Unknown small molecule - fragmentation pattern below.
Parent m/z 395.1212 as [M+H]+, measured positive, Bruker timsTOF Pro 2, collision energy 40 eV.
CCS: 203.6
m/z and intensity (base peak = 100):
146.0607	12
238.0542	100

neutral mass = 394.1133
formula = C17H22N4O3S2
rdbe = 9
groups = amide; aniline nitrogen; sulfonamide; benzene ring
smiles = Cc1cc(N2CCCS2(=O)=O)ccc1C(=O)Nc1nnc(C(C)(C)C)s1
name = N-(5-tert-butyl-1,3,4-thiadiazol-2-yl)-4-(1,1-dioxo-1lambda6,2-thiazolidin-2-yl)-2-methylbenzamide
